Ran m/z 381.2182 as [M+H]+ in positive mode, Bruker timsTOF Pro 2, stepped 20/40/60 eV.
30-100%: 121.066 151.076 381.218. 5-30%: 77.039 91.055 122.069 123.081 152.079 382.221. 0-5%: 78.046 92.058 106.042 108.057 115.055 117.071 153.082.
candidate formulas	C23H28N2O3 (+2.4 ppm), C11H28F4N8S (+4.1 ppm), C20H38Cl2S (+10.0 ppm); 52 CHNOPSFCl formulas within 10 ppm
formula	C23H28N2O3
smiles	COc1ccc(OC)c(CN2CCN(C(=O)C3(c4ccccc4)CC3)CC2)c1
